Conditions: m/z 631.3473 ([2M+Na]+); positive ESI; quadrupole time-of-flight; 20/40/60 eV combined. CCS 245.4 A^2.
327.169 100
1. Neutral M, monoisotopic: 304.1787
2. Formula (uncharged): C17H24N2O3
3. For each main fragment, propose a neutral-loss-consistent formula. 327.169 C17H24N2NaO3+
